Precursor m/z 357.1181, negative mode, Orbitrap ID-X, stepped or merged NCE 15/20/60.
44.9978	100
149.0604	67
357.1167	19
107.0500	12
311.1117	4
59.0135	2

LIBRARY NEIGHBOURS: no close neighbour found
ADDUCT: [M+HCOO]-
CANDIDATE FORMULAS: C14H23F3S2 (+1.8 ppm), C16H19ClF2N2 (-1.9 ppm), C13H22F2O4S (-2.5 ppm), C15H20O7 (-3.2 ppm), C11H17ClN8O (-4.8 ppm); 23 CHNOPSFCl formulas within 5 ppm
FORMULA: C15H20O7
PRECURSOR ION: C16H21O9-
DIAGNOSTIC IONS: 59.0135 = acetate or sugar cross-ring ion
NAME: Juniperoside III
SMILES: CC(=O)c1c(C)cccc1OC1OC(CO)C(O)C(O)C1O
